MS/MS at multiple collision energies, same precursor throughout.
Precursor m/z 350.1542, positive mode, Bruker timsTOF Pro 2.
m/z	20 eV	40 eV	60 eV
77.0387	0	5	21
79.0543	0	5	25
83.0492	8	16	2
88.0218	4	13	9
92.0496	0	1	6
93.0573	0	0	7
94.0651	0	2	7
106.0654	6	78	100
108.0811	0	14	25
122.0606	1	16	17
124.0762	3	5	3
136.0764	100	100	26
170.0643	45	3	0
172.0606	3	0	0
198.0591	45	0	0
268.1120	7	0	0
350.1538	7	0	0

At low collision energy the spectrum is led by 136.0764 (C8H10NO+); at high energy, 106.0654 (C7H8N+) takes over.
- So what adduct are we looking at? [M+H]+
- Dominant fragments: 198.0591 C9H12NO2S+, 170.0643 C8H12NOS+, 136.0764 C8H10NO+, 122.0606 C7H8NO+, 108.0811 C7H10N+, 106.0654 C7H8N+, 88.0218 C3H6NS+, 83.0492 C5H7O+
- Elemental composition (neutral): C17H23N3O3S
- Deduced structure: C(=O)(C1CCC1)N1CSCC1C(=O)NCc1ccc(C)nc1OC
